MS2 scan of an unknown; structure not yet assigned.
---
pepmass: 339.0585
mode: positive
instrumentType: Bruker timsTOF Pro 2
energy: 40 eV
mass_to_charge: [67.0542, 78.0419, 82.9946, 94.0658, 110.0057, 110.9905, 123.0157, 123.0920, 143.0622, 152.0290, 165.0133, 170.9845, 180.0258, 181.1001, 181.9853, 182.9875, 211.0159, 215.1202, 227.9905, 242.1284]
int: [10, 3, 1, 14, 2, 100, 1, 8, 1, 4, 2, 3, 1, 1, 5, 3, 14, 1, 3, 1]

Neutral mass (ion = [M+H]+): 339.0585 - 1.0073 = 338.0512 Da.
Exam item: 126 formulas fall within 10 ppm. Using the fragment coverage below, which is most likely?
C13H14N4O3S2 +1.5 ppm, 98%
C9H10F3N6O3P +2.4 ppm, 98%
C8H9F3N8O2S -2.7 ppm, 98%
C11H16FN2O5PS +3.2 ppm, 99%
Tie-break: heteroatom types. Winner C13H14N4O3S2 (+1.5 ppm, RDBE 9); runner-up C11H16FN2O5PS needs more element kinds.
Reading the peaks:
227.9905 C7H6N3O2S2+, loss of C6H9NO
211.0159 C8H7N2O3S+, loss of C5H8N2S
182.9875 C6H3N2O3S+, loss of C7H12N2S
152.0290 C6H6N3S+, loss of C7H9NO3S
110.9905 C5H3OS+, loss of C8H12N4O2S
94.0658 C6H8N+, loss of C7H7N3O3S2
67.0542 C5H7+, loss of C8H8N4O3S2
Conclusion: 3-cyano-N-{[5-(thiophen-2-yl)-1,2,4-oxadiazol-3-yl]methyl}cyclopentane-1-sulfonamide, C13H14N4O3S2, N#CC1CCC(S(=O)(=O)NCc2noc(-c3cccs3)n2)C1.
